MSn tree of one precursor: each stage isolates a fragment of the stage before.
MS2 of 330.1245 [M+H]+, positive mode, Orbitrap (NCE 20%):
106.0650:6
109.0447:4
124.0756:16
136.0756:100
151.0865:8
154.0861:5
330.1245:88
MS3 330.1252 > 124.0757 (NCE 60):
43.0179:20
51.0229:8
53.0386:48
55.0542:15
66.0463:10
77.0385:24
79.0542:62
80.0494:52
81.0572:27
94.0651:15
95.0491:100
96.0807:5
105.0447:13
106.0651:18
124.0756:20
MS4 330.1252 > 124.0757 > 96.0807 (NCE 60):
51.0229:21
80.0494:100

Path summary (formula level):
C17H17FN3O3+ -(C10H7FN2O2)-> C7H10NO+ -(CO)-> C6H10N+
{"formula": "C17H16FN3O3", "smiles": "COc1ccc(C)nc1Cn1c(Cc2ccc(F)cc2)noc1=O"}
